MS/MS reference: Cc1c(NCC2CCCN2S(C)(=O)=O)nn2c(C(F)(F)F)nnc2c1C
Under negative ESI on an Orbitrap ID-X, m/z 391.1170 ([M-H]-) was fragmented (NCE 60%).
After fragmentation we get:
strong (>30%): 188.043 215.054
medium (5-30%): 190.059 201.039 214.046 313.139 [C13H16F3N6-]
weak (<5%): 68.995 [CF3-] 145.051 [C7H5N4-] 200.031 213.039 217.070 230.065
